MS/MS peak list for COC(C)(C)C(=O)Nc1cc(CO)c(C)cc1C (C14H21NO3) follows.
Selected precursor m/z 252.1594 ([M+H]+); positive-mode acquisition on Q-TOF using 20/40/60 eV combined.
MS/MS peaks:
mz,intensity
234.1488,73
202.1237,100
192.1383,99
174.1303,71
162.1306,86
144.0834,42
134.0956,60
73.0650,48
